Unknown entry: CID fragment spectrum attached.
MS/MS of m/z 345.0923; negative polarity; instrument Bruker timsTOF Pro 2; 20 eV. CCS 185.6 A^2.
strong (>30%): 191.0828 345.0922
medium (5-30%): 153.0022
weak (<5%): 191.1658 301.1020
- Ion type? [M-H]-
- Interpreted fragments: 301.1020 C16H17N2O2S-, 191.0828 C10H11N2O2-, 153.0022 C7H5O2S-
- Peak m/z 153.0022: C7H5O2S-
- Losses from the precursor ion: CO2 (carbon dioxide) to 301.1020
- Formula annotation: C17H18N2O4S
- SMILES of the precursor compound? O=C(O)CC(NC(=O)c1cc2c([nH]c1=O)CCCC2)c1cccs1
